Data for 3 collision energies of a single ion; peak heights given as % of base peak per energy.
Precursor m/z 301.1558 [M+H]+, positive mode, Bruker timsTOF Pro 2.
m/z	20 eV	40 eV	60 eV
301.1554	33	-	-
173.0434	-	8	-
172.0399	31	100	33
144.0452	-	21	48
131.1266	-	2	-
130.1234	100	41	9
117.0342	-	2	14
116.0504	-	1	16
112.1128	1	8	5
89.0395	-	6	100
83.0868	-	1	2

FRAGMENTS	172.0399 C10H6NO2+, 144.0452 C9H6NO+, 130.1234 C7H16NO+, 116.0504 C8H6N+
FORMULA	C17H20N2O3
SMILES	CC1CCN(C(=O)c2c[nH]c(=O)c3ccccc23)CC1CO
